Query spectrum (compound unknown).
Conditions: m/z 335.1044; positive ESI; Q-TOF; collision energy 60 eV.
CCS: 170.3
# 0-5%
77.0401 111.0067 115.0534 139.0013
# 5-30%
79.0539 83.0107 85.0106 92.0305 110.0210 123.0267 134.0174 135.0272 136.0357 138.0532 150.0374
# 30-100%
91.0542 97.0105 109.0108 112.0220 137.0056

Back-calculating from [M+H]+, 335.1044 - 1.0073 yields a neutral mass of 334.0971 Da.
Mass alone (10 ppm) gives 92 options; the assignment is C14H17F3N2O2S, error +2.5 ppm, RDBE 6.
Subformula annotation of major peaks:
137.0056 C7H5OS+, loss of C7H13F3N2O
112.0220 C5H6NS+, loss of C9H12F3NO2
110.0210 C3H3F3N+, loss of C11H15NO2S
109.0108 C6H5S+, loss of C8H13F3N2O2
97.0105 C5H5S+, loss of C9H13F3N2O2
Annotation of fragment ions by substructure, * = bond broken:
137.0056 *C(=O)CC(*)c1cccs1
112.0220 *NC(*)c1cccs1
109.0108 *CC(*)c1cccs1
97.0105 *C(*)c1cccs1
Taken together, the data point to N-cyclopropyl-3-acetamido-3-(thiophen-2-yl)-N-(2,2,2-trifluoroethyl)propanamide (C14H17F3N2O2S; s1cccc1C(CC(=O)N(CC(F)(F)F)C1CC1)NC(C)=O).
